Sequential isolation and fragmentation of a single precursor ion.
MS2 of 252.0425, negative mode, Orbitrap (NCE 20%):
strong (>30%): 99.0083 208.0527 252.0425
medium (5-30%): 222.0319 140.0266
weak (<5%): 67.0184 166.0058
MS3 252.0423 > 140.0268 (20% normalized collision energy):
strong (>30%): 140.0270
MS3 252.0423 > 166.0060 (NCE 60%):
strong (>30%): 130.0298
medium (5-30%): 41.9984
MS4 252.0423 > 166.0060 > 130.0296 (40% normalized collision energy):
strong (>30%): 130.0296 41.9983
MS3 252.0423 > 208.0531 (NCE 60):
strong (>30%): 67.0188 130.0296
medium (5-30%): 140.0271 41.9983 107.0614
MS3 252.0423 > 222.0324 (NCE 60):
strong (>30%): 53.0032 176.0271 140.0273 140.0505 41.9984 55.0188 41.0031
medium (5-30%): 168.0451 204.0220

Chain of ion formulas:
C12H11ClNO3- -(C5H4O3)-> C7H7ClN-
C12H11ClNO3- -(C4H6O2)-> C8H5ClNO- -(ClH)-> C8H4NO-
C12H11ClNO3- -(CO2)-> C11H11ClNO-
C12H11ClNO3- -(CH2O)-> C11H9ClNO2-
Adduct	[M-H]-
Formula	C12H12ClNO3
Smiles	Cc1ccc(Cl)cc1N1CC(C(=O)O)CC1=O
